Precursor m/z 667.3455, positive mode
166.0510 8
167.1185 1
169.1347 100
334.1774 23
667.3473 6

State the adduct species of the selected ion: [2M+H]+. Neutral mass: 333.1689. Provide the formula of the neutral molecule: C17H23N3O4. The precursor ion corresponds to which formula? C34H47N6O8+. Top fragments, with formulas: 334.1774 C17H24N3O4+; 169.1347 C9H17N2O+; 166.0510 C8H8NO3+. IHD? 8. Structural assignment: Cc1cc(O)cc(=O)n1CC(=O)N1CCC2(CCN(C)C2=O)CC1. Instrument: Bruker timsTOF Pro 2. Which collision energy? 20/40/60 eV combined. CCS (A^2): 259.0.
